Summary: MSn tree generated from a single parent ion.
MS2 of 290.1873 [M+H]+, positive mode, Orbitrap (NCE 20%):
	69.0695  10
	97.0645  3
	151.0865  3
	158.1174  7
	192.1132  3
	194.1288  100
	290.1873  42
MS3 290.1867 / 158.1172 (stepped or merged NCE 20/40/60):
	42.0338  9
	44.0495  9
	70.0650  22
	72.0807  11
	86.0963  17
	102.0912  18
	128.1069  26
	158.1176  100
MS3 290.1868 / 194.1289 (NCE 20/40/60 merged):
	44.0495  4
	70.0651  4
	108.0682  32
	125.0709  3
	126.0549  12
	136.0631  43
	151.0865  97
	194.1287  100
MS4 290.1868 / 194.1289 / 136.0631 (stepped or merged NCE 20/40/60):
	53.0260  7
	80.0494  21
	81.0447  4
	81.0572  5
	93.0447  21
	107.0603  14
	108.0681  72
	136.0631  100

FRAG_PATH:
C16H24N3O2+, minus C6H8O gives C10H16N3O+, minus C3H8N gives C7H8N2O+
formula	C16H23N3O2
smiles	COc1ccc(N2CCN(C(=O)C3CCCC3)CC2)nc1
